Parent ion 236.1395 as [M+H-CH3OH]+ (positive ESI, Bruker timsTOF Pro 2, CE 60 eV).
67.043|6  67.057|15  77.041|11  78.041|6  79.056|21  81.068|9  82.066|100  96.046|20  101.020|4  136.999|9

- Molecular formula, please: C13H21N3O3
- Structure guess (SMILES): COC1(C)CCN(C(=O)NCc2ncoc2C)CC1
